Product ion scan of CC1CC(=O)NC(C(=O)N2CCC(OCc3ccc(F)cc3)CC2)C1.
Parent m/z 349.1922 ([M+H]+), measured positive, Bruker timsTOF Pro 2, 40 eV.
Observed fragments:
mz <- c(69.034, 83.030, 84.082, 109.045, 112.076)
intensity <- c(5, 3, 2, 100, 13)
ion <- c("C4H5O+", NA, "C5H10N+", "C7H6F+", "C6H10NO+")
